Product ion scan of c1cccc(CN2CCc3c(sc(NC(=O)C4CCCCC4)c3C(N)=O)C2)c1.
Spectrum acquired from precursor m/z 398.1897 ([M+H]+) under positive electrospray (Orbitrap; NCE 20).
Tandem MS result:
dominant:
120.080 [C8H10N+] 279.116 [C14H19N2O2S+]
intermediate:
91.054 [C7H7+] 169.043 [C7H9N2OS+] 262.089 [C14H16NO2S+] 381.163 [C22H25N2O2S+] 398.189 [C22H28N3O2S+]
